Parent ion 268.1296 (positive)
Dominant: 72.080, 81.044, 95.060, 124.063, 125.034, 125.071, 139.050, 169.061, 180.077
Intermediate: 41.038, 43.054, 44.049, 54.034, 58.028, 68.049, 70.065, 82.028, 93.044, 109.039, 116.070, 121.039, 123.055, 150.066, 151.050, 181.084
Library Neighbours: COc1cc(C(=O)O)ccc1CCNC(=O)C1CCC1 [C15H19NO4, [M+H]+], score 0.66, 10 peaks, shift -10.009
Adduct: [M+H]+
Candidate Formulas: C12H17N3O4 (+1.6 ppm), C10H19F2N3OS (+2.4 ppm), C13H13N7 (-3.4 ppm), C10H22NO5P (-4.6 ppm); 8 CHNOPSFCl formulas within 5 ppm
Formula: C12H17N3O4
Fragments: 180.077 C8H10N3O2+, 139.050 C6H7N2O2+, 125.071 C6H9N2O+, 95.060 C5H7N2+, 81.044 C4H5N2+
Smiles: c1nc2n(c1C(=O)N(CCC)CC(=O)O)CCOC2
Instrument: Orbitrap ID-X
Collision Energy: NCE 60
